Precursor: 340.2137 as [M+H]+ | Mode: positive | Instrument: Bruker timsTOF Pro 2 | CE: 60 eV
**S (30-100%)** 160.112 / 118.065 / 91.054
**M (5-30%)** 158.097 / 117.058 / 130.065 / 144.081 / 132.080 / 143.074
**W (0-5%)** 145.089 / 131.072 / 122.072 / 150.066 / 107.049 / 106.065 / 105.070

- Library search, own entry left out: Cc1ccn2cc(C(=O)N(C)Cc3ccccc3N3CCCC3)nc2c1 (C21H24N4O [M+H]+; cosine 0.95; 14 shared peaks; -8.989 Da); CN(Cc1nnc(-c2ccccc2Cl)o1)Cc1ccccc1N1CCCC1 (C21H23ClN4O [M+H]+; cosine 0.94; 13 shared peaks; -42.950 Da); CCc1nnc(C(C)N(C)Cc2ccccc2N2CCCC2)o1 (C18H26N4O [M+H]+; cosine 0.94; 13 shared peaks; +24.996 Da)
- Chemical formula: C19H25N5O
- Which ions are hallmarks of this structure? 91.054 = benzyl/tropylium
- Structure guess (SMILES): CN(Cc1ccccc1N1CCCC1)C(=O)C1CCc2nncn2C1
